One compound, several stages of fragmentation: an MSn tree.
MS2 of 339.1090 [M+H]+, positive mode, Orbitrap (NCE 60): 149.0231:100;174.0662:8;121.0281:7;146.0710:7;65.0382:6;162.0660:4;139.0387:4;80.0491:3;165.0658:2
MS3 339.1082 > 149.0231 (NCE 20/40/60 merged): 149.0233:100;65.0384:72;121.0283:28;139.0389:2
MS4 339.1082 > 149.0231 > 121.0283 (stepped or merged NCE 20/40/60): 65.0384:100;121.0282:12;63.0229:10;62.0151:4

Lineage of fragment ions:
C17H15N4O4+ -(C9H10N4O)-> C8H5O3+ -(CO)-> C7H5O2+
1. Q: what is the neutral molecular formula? C17H14N4O4
2. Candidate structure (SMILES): O=C(c1ccc2c(c1)OCO2)N1CCc2nc3cc[nH]n3c(=O)c2C1
